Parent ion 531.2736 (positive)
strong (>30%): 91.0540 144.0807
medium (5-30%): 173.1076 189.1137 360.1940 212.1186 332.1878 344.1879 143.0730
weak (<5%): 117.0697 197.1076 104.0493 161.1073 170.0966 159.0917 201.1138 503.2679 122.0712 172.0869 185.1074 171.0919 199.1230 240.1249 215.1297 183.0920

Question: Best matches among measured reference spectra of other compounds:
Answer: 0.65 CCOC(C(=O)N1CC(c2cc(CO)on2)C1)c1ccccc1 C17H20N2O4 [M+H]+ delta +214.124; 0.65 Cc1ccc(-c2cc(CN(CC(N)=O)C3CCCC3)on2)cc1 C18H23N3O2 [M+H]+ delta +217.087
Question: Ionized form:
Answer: [M+H]+
Question: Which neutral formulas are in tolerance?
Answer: C19H40F6N6S2 (+0.6 ppm), C30H30N10 (+1.6 ppm), C28H41F3O4S (-2.7 ppm), C21H41F2N4O7P (-3.3 ppm), C23H39FN6O5S (-4.4 ppm); 137 CHNOPSFCl formulas within 5 ppm
Question: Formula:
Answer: C30H30N10
Question: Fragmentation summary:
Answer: 360.1940 C20H22N7+, 189.1137 C10H13N4+, 91.0540 C7H7+
Question: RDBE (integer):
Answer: 21
Question: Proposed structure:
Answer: c1ccc(Cn2cc(CN(Cc3cn(Cc4ccccc4)nn3)Cc3cn(Cc4ccccc4)nn3)nn2)cc1
Question: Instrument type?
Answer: Orbitrap ID-X
Question: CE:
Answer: NCE 30
